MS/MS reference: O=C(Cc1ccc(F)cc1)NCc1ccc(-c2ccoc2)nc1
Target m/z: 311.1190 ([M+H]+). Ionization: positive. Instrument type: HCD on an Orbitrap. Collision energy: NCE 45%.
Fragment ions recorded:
x:109.0447 h:12
x:130.0650 h:23
x:131.0728 h:2
x:146.0599 h:3
x:158.0598 h:100
x:159.0677 h:7
x:173.0710 h:5
x:175.0865 h:25
x:283.1244 h:4
x:293.1085 h:5
x:311.1189 h:46
